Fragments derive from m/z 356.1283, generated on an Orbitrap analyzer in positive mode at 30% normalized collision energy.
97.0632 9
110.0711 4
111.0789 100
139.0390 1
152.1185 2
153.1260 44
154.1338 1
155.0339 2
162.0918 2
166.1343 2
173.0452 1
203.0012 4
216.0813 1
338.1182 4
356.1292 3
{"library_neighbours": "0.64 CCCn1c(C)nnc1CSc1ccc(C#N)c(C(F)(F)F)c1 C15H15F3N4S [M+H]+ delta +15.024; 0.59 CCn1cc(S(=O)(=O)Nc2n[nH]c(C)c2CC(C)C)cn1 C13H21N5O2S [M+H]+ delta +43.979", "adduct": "[M+H]+", "candidate_formulas": "C14H27FNO2PS2 (+1.5 ppm), C10H20Cl2FN9 (+2.1 ppm), C15H21N3O5S (+2.3 ppm); 42 CHNOPSFCl formulas within 5 ppm", "formula": "C15H21N3O5S", "fragments": "338.1182 C15H20N3O4S+, 203.0012 C7H7O5S+, 153.1260 C8H15N3+, 111.0789 C5H9N3+, 110.0711 C5H8N3+", "neutral_losses": "H2O (water) to 338.1182", "groups": "ester; methoxy; sulfonamide; furan; pyrazole", "smiles": "CCCC(C)c1cc(NS(=O)(=O)c2cc(C(=O)OC)oc2C)n[nH]1"}
